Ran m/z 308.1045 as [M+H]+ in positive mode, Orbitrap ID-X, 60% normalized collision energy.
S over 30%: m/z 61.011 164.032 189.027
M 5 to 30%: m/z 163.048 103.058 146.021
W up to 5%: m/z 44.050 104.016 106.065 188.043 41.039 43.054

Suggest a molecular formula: C12H16F3N3OS. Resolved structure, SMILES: CC(C)SCCNC(=O)Nc1cc(C(F)(F)F)ccn1.
